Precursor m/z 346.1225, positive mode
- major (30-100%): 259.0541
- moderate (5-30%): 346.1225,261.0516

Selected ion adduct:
[M+H]+
Neutral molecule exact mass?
345.1147
Candidate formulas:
C17H19N3O3S (+1.5 ppm), C14H26ClF2NS2 (-3.2 ppm), C15H24NO4PS (-3.3 ppm), C17H22ClF2NS (+6.6 ppm), C10H20FN3O9 (-9.1 ppm); 73 CHNOPSFCl formulas within 10 ppm
What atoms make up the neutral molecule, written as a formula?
C17H19N3O3S
Ion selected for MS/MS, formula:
C17H20N3O3S+
Fragment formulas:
259.0541 C13H11N2O2S+
Resolved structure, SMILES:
O=C(Nc1ccc(C)c(C(=O)N2CCOCC2)c1)c1cnc(C)s1
Instrument:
Bruker timsTOF Pro 2
CE:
20 eV
Collision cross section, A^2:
185.6
